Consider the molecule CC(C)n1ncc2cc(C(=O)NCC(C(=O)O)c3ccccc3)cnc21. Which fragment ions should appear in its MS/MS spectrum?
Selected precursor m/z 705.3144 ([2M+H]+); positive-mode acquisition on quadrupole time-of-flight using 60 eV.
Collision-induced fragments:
146.0353 24 C7H4N3O+
147.0433 2 C9H7O2+
148.0499 3 C7H6N3O+
164.0455 3
175.0638 8
188.0819 92 C10H10N3O+
190.0981 2 C10H12N3O+
206.0917 4
217.1084 4 C11H13N4O+
311.1143 100 C16H15N4O3+
353.1614 78 C19H21N4O3+
